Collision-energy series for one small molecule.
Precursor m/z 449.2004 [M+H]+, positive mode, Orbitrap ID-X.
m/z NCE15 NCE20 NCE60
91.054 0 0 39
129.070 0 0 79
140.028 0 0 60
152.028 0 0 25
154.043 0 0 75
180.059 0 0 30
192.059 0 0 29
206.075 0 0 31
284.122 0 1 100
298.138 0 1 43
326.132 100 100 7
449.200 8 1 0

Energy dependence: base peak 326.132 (C18H20N3OS+) at low CE -> 284.122 (C16H18N3S+) at high CE.
MS2 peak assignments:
326.132 C18H20N3OS+, 298.138 C17H20N3S+, 284.122 C16H18N3S+, 206.075 C10H12N3S+, 192.059 C9H10N3S+, 180.059 C8H10N3S+, 154.043 C6H8N3S+, 152.028 C6H6N3S+
Formula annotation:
C25H28N4O2S
Resolved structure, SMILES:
c1ccc(CC2CCN(c3nccnc3SCC(=O)Nc3ccccc3OC)CC2)cc1
